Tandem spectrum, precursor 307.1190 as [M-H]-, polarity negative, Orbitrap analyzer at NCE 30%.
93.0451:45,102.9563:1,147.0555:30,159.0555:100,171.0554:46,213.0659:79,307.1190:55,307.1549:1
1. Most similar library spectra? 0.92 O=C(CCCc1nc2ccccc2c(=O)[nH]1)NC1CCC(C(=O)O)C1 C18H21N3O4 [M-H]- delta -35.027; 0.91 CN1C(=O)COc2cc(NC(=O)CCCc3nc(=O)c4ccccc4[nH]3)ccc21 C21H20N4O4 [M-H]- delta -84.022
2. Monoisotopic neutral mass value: 308.1273
3. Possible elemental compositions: C9H20N6O4S (-1.3 ppm), C10H21FN6S2 (+3.1 ppm), C17H16N4O2 (-3.4 ppm); 18 CHNOPSFCl formulas within 5 ppm
4. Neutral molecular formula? C17H16N4O2
5. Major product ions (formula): 213.0659 C12H9N2O2-, 171.0554 C10H7N2O-, 159.0555 C9H7N2O-, 147.0555 C8H7N2O-, 93.0451 C5H5N2-
6. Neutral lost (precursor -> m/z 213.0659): C5H6N2
7. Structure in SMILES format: O=C(CCCc1nc(=O)c2ccccc2[nH]1)Nc1ccncc1
